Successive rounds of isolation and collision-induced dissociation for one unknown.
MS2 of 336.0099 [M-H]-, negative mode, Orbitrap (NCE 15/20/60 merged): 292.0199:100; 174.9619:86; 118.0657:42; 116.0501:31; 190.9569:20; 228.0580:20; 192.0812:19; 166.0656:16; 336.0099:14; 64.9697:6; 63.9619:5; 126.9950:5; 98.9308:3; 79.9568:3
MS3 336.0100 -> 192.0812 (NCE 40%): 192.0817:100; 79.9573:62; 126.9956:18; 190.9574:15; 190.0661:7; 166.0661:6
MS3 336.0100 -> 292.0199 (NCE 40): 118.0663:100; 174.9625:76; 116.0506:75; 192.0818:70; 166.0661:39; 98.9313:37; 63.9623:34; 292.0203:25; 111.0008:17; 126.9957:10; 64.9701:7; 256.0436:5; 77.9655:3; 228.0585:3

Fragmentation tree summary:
C15H11ClNO4S- -(CO2)-> C14H11ClNO2S-
{"formula": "C15H12ClNO4S", "smiles": "O=C(O)c1cccc2c1N(S(=O)(=O)c1ccccc1Cl)CC2"}
